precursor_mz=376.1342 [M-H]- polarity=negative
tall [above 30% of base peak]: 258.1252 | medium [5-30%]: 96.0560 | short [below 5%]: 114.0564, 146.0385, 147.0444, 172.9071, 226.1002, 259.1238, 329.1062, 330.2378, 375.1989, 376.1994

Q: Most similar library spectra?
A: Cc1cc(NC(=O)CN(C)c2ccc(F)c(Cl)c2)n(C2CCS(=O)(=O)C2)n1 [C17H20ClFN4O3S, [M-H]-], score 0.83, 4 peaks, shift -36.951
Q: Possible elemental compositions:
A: C18H23N3O4S (+1.5 ppm), C11H20F5N7S (-1.7 ppm), C13H27ClF2N3O3P (-8.4 ppm), C15H19N7O5 (-8.7 ppm); 98 CHNOPSFCl formulas within 10 ppm
Q: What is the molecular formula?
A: C18H23N3O4S
Q: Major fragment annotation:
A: 258.1252 C14H16N3O2-, 147.0444 C9H7O2-, 96.0560 C4H6N3-
Q: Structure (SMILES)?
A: c1cccc(OC)c1CCC(=O)Nc1cc(C)nn1C1CCS(=O)(=O)C1
Q: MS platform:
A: Bruker timsTOF Pro 2
Q: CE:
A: 20/40/60 eV combined
Q: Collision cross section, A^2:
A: 195.7
